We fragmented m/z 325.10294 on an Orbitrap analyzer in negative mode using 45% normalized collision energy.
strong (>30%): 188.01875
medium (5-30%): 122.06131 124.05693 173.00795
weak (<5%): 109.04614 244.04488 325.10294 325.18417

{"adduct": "[M-H]-", "precursor_ion": "C15H18FN2O3S-", "formula": "C15H19FN2O3S", "rdbe": "7", "groups": "alcohol, sulfonamide, benzene ring, aryl fluoride", "smiles": "Cc1cc(S(=O)(=O)NCCC(O)c2cccn2C)ccc1F"}
